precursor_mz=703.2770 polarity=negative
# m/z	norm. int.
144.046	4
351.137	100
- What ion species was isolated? [2M-H]-
- Which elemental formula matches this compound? C20H20N2O4
- Determine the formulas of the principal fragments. 351.137 C20H19N2O4-, 144.046 C9H6NO-
- Groups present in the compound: amide; alcohol; methoxy; benzene ring; pyridine
- Annotated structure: COc1ccc(C(CCO)NC(=O)c2c[nH]c(=O)c3ccccc23)cc1
- What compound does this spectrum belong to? N-[3-hydroxy-1-(4-methoxyphenyl)propyl]-1-oxo-1,2-dihydroisoquinoline-4-carboxamide
- Which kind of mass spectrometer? Bruker timsTOF Pro 2
- Collision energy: 40 eV
- CCS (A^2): 258.4
